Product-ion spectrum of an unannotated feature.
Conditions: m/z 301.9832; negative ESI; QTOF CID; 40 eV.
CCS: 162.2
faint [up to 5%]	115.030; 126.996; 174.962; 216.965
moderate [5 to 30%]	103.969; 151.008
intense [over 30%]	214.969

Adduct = [M-H]-
Formula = C10H10ClN3O2S2
Smiles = CCc1nnc(NS(=O)(=O)c2ccccc2Cl)s1
Name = 2-chloro-N-(5-ethyl-1,3,4-thiadiazol-2-yl)benzene-1-sulfonamide
